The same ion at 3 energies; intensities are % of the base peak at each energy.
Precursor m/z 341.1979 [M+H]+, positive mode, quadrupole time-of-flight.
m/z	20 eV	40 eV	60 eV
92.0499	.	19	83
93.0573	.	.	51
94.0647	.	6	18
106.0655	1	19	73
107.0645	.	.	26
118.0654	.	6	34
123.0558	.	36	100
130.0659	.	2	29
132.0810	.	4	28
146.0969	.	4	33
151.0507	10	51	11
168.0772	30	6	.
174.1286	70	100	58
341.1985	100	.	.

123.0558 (C6H7N2O+) becomes the base peak at high energy, while 341.1985 (C19H25N4O2+) holds that role at low energy.
Assign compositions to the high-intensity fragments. 174.1286 C12H16N+; 168.0772 C7H10N3O2+; 151.0507 C7H7N2O2+; 146.0969 C10H12N+; 132.0810 C9H10N+; 130.0659 C9H8N+; 123.0558 C6H7N2O+; 118.0654 C8H8N+
Q: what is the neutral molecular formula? C19H24N4O2
Which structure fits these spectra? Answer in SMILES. Cc1nc(C(=O)NC(c2cccnc2)C2CCCCC2)c(=O)[nH]c1C
